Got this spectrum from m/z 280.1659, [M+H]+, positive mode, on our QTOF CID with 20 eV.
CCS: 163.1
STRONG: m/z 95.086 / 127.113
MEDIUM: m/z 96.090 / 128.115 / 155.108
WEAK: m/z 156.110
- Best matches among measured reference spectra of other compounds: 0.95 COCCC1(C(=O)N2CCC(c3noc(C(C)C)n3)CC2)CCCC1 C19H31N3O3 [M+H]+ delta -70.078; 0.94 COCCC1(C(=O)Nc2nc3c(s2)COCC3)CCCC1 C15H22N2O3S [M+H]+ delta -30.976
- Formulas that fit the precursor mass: C14H21N3O3 (+1.2 ppm), C12H23F2N3S (+2.0 ppm), C12H26NO4P (-4.7 ppm), C8H22N7O2P (+4.9 ppm); 11 CHNOPSFCl formulas within 10 ppm
- What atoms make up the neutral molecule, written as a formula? C14H21N3O3
- MS2 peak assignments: 155.108 C9H15O2+; 127.113 C8H15O+; 95.086 C7H11+
- Anyone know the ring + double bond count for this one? 6
- Key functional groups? amide, methoxy
- Propose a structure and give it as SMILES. c1cn(C)c(=O)c(NC(=O)C2(CCOC)CCCC2)n1
